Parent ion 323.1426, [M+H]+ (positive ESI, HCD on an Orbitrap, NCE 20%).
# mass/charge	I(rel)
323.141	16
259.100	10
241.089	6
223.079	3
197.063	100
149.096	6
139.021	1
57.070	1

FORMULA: C16H22N2O3S
FRAGMENTS: 241.089 C12H17O3S+; 223.079 C12H15O2S+; 197.063 C10H13O2S+; 149.096 C10H13O+
SMILES: CCOc1ccc(C(C)(C)C)cc1S(=O)(=O)n1ccc(C)n1
NAME: 1-(5-tert-butyl-2-ethoxyphenyl)sulfonyl-3-methylpyrazole
